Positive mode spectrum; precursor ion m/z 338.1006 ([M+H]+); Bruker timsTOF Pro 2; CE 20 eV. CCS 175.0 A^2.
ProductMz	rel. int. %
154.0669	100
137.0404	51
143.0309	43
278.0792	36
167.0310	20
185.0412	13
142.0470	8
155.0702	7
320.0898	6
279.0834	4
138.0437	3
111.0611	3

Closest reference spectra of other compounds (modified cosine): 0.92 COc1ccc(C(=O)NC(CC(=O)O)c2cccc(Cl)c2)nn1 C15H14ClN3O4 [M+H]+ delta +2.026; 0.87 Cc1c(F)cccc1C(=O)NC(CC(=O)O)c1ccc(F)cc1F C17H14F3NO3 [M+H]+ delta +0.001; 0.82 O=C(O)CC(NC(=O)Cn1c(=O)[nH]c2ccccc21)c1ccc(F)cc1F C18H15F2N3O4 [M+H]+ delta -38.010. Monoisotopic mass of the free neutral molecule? 337.0926. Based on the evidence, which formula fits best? C17H14F3NO3. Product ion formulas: 320.0898 C17H13F3NO2+, 278.0792 C15H11F3NO+, 185.0412 C9H7F2O2+. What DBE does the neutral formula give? 10. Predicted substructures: carboxylic acid, amide, benzene ring, aryl fluoride. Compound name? 3-(2,4-difluorophenyl)-3-[(3-fluoro-5-methylphenyl)formamido]propanoic acid. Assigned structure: Cc1cc(F)cc(C(=O)NC(CC(=O)O)c2ccc(F)cc2F)c1.
